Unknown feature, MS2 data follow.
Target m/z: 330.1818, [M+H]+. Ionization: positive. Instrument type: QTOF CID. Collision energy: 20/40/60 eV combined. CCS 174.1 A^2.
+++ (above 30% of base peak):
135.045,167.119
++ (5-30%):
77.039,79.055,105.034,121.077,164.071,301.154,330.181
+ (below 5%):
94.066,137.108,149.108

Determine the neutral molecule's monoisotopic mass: 329.1739. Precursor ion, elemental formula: C18H24N3O3+. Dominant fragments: 301.154 C17H21N2O3+, 167.119 C9H15N2O+, 164.071 C9H10NO2+, 135.045 C8H7O2+, 121.077 C7H9N2+, 105.034 C7H5O+, 79.055 C6H7+, 77.039 C6H5+. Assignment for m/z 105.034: C7H5O+. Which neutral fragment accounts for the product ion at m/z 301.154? CH3N. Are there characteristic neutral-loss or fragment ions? 77.039 = phenyl. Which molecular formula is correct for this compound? C18H23N3O3. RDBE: 9. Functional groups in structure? secondary amine; benzene ring; pyrazole. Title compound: [(1,3-dioxaindan-4-yl)methyl]({[(2R,3S)-2-(1-ethyl-1H-pyrazol-5-yl)oxolan-3-yl]methyl})amine. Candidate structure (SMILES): CCn1nccc1C1OCCC1CNCc1cccc2c1OCO2.
